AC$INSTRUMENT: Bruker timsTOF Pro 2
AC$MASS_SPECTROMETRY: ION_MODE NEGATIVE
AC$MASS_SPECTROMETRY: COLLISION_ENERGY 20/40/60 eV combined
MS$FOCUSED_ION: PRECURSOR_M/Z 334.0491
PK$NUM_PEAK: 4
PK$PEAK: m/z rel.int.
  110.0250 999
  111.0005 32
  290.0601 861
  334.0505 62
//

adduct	[M-H]-
neutral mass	335.0561
candidate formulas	C16H14ClNO5 (+1.0 ppm), C14H19ClFNOS2 (-5.0 ppm), C13H11FN5O3P (-5.9 ppm), C8H19FN3O4PS2 (+7.5 ppm); 94 CHNOPSFCl formulas within 10 ppm
formula	C16H14ClNO5
neutral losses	CO2 (carbon dioxide) to 290.0601
smiles	O=C(O)c1coc(C(=O)NC2CCOC2c2ccc(Cl)cc2)c1
